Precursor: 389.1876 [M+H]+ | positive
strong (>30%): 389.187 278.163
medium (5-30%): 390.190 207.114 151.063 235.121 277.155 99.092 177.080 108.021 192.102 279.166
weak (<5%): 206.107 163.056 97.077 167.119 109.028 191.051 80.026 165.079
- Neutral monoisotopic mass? 388.1798
- What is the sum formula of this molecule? C21H25FN2O4
- Precursor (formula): C21H26FN2O4+
- Note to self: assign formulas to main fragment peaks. 278.163 C15H22N2O3+, 277.155 C15H21N2O3+, 192.102 C11H14NO2+, 163.056 C10H8FO+, 109.028 C6H5O2+, 108.021 C6H4O2+, 99.092 C5H11N2+, 97.077 C5H9N2+
- Calculate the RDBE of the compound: 10
- Structure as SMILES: O=C(c1ccc(COc2ccc(F)cc2)o1)N1CCN(CC2CCOC2)CC1
- Name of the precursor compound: 1-{5-[(4-fluorophenoxy)methyl]furan-2-carbonyl}-4-[(oxolan-3-yl)methyl]piperazine
- Instrument: Bruker timsTOF Pro 2
- CE: stepped 20/40/60 eV
- CCS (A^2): 185.6
